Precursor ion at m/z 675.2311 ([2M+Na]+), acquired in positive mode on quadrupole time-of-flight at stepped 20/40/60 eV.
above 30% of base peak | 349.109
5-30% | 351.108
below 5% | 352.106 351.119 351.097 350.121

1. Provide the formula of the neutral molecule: C17H18N4OS
2. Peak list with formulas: 349.109 C17H18N4NaOS+
